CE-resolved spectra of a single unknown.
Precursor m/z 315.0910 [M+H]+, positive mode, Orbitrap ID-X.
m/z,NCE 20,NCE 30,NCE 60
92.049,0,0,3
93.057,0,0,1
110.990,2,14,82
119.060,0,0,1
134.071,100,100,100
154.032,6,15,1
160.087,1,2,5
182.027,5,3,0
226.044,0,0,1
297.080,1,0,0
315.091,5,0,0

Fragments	154.032 C7H8NOS+; 134.071 C7H8N3+; 110.990 C5H3OS+
Formula	C15H14N4O2S
Name	N-(1H-1,3-BENZODIAZOL-2-YL)-2-[(THIOPHEN-3-YL)FORMAMIDO]PROPANAMIDE
Smiles	CC(NC(=O)c1ccsc1)C(=O)Nc1nc2ccccc2[nH]1
